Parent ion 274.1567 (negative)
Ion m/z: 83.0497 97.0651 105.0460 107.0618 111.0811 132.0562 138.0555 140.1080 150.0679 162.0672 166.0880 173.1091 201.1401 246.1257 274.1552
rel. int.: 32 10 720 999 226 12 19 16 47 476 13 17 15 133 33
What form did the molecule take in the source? [M-H]-. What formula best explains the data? C15H21N3O2. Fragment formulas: 162.0672 C8H8N3O-, 107.0618 C6H7N2-, 105.0460 C6H5N2-. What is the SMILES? O=C(NCC1(C2(O)CCC2)CC1)c1n[nH]c2c1CCC2. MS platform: Bruker timsTOF Pro 2. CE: 40 eV.
